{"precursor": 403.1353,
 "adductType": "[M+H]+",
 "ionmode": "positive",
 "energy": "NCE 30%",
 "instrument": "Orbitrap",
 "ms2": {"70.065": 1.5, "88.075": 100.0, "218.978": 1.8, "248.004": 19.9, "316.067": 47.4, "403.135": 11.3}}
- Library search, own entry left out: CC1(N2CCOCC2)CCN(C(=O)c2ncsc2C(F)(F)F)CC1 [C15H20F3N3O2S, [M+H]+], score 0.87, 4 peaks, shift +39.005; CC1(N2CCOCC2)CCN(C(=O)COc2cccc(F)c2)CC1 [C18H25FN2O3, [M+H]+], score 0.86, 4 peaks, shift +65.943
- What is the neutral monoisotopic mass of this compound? 402.1283
- Which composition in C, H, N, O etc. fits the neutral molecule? C17H26N2O5S2
- Annotate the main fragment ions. 316.067 C13H18NO4S2+; 248.004 C8H10NO4S2+; 88.075 C4H10NO+
- Proposed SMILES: CC1(N2CCOCC2)CCN(S(=O)(=O)c2cccc(S(C)(=O)=O)c2)CC1
